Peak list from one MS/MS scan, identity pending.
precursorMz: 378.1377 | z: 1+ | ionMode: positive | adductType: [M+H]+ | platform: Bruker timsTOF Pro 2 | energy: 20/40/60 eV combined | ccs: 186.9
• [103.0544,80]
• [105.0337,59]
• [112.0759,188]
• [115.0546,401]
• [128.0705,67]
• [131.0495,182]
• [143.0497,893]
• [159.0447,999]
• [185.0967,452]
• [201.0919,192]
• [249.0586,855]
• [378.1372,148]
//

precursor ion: C19H24NO5S+
fragments: 249.0586 C13H13O3S+; 185.0967 C13H13O+; 143.0497 C10H7O+
formula: C19H23NO5S
groups: carboxylic acid, sulfonamide, benzene ring, piperidine
smiles: CCCOc1ccc(S(=O)(=O)N2CCC(C(=O)O)CC2)c2ccccc12
